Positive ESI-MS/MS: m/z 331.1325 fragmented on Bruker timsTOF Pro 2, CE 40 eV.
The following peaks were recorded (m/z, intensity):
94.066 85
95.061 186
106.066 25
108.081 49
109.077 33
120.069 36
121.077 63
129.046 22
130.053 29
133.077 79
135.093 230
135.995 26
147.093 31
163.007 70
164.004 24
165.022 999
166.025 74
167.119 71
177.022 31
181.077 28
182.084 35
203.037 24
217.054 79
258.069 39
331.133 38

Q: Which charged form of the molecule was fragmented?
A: [M+H]+
Q: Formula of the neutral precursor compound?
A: C17H19ClN4O
Q: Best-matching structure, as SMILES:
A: COCC1CN(c2ccc(C#N)c(Cl)c2)CC1c1cnn(C)c1
